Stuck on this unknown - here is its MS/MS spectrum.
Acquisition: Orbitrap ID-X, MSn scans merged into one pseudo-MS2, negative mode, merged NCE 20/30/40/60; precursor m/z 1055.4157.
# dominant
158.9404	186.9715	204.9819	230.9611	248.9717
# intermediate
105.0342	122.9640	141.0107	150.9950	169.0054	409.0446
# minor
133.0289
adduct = [M-H]-
neutral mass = 1056.4252
fragments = 248.9717 C9H7Cl2O4-; 230.9611 C9H5Cl2O3-; 204.9819 C8H7Cl2O2-
formula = C52H74Cl2O18
name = Fidaxomicin
smiles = CCc1c(Cl)c(O)c(Cl)c(O)c1C(=O)OC1C(C)OC(OCC2=CC=CCC(O)C(C)=CC(CC)C(OC3OC(C)(C)C(OC(=O)C(C)C)C(O)C3O)C(C)=CC(C)=CCC(C(C)O)OC2=O)C(OC)C1O
